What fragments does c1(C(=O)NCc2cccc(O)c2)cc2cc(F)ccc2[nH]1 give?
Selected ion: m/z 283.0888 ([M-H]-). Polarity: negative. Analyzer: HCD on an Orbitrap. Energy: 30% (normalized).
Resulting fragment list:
mzs = { 41.9982, 120.0451, 134.0408, 148.0400, 177.0465, 240.0823, 265.0773, 283.0877 };
intensities = { 122, 83, 838, 999, 112, 34, 31, 653 };
ion = ["CNO-", "C7H6NO-", "C8H5FN-", "C8H6NO2-", "C9H6FN2O-", "", "C16H10FN2O-", "C16H12FN2O2-"]
